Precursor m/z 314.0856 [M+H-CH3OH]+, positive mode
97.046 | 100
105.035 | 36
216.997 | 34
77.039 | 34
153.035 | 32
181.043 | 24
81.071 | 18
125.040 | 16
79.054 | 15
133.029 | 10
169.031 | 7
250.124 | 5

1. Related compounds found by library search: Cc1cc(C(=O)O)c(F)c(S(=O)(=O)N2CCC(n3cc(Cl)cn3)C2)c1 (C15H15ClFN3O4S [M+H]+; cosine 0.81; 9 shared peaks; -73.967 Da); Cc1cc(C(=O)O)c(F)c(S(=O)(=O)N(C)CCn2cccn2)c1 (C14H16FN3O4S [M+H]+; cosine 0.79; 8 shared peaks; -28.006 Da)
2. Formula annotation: C15H20FNO5S
3. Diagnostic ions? 77.039 = phenyl
4. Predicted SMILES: COC1CC(CCNS(=O)(=O)c2cc(C)cc(C(=O)O)c2F)C1
5. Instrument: Bruker timsTOF Pro 2
6. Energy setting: 40 eV
7. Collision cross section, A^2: 164.9
